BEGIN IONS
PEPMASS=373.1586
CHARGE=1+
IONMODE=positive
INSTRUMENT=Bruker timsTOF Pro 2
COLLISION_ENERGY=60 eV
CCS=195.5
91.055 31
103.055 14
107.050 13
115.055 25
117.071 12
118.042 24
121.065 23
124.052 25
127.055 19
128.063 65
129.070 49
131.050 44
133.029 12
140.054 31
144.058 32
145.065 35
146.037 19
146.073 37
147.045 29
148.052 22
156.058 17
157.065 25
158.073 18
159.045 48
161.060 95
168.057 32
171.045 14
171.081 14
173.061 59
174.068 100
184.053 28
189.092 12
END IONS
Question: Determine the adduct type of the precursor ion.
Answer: [M+H]+
Question: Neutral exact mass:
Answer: 372.1508
Question: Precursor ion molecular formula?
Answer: C20H25N2O3S+
Question: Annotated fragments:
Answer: 174.068 C11H10O2+; 173.061 C11H9O2+; 161.060 C10H9O2+; 159.045 C10H7O2+; 146.073 C10H10O+; 131.050 C9H7O+; 129.070 C10H9+; 128.063 C10H8+
Question: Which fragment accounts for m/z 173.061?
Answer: C11H9O2+
Question: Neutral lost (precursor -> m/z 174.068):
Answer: C9H15N2OS
Question: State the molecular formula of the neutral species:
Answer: C20H24N2O3S
Question: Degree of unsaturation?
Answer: 10
Question: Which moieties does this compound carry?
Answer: amide; methoxy; benzene ring; thiazole
Question: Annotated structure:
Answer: COc1ccc2c(c1)C1(CCO2)CC1C(=O)NCc1nc(C(C)C)cs1
